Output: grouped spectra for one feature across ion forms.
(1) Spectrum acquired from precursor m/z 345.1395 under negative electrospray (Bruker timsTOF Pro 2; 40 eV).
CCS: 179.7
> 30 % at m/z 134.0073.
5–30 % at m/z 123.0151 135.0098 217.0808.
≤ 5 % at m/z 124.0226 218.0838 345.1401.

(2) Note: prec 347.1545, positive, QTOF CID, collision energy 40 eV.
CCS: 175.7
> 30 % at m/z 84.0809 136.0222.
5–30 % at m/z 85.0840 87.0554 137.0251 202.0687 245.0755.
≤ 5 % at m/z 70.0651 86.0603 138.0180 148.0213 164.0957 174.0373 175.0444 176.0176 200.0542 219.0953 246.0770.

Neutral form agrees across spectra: 346.1468 from 345.1395 as [M-H]-; 346.1472 from 347.1545 as [M+H]+.
Formula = C17H22N4O2S
Fragments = from the [M+H]+ precursor, 245.0755 C13H13N2OS+, 202.0687 C12H12NS+, 136.0222 C7H6NS+, 87.0554 C3H7N2O+, 84.0809 C5H10N+
Smiles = N(CCNC(C)=O)C(=O)N1CCCCC1c1nc2ccccc2s1
